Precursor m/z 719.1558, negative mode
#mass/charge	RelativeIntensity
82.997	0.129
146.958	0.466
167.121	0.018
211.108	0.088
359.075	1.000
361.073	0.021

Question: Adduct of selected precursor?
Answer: [2M-H]-
Question: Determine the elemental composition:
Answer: C14H20N2O5S2
Question: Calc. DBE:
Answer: 6
Question: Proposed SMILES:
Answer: C(=O)(O)C1(NC(=O)CN(C)S(=O)(=O)c2cccs2)CCCCC1
Question: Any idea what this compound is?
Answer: 1-[2-(N-methylthiophene-2-sulfonamido)acetamido]cyclohexane-1-carboxylic acid
Question: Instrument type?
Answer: Bruker timsTOF Pro 2
Question: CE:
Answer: stepped 20/40/60 eV
Question: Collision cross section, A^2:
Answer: 248.2
